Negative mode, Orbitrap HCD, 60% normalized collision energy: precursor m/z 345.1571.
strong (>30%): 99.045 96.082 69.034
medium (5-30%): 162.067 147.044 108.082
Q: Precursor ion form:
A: [M-H]-
Q: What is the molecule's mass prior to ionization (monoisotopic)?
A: 346.1641
Q: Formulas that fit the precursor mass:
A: C17H28ClFN2S (-0.6 ppm), C17H22N4O4 (+0.8 ppm), C17H30O3S2 (+2.1 ppm), C14H23FN4O5 (-2.5 ppm), C18H23FN4S (+4.7 ppm); 28 CHNOPSFCl formulas within 5 ppm
Q: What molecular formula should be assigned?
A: C17H22N4O4
Q: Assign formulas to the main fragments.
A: 162.067 C8H8N3O-, 147.044 C7H5N3O-, 99.045 C5H7O2-, 96.082 C6H10N-, 69.034 C4H5O-
Q: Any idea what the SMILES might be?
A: Cn1nc(-c2ccco2)cc1NC(=O)N1CCOC2(CCCOC2)C1
Q: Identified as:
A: N-[3-(furan-2-yl)-1-methyl-1H-pyrazol-5-yl]-1,8-dioxa-4-azaspiro[5.5]undecane-4-carboxamide
